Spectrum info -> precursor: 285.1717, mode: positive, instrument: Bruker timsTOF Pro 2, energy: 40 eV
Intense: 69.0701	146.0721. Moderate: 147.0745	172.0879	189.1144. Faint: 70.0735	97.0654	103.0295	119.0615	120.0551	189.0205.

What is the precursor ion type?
[M+H]+
Neutral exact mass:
284.1637
Which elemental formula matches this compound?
C16H20N4O
What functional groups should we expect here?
amide, nitrile, pyridine, piperazine
Name:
6-(4-cyclopentanecarbonylpiperazin-1-yl)pyridine-2-carbonitrile
Any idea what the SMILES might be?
N#Cc1cccc(N2CCN(C(=O)C3CCCC3)CC2)n1
